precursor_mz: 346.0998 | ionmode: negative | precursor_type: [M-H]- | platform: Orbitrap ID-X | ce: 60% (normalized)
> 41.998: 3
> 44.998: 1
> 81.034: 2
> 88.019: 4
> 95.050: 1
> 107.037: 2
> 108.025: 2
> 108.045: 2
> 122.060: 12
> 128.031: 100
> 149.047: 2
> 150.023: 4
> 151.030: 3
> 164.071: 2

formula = C17H15F2N3O3
fragments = 128.031 C6H4F2N-; 122.060 C7H8NO-; 88.019 C6H2N-
diagnostic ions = 41.998 = cyanate
smiles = Cc1noc(C)c1-c1ccc(CNC(=O)Nc2c(F)cccc2F)o1
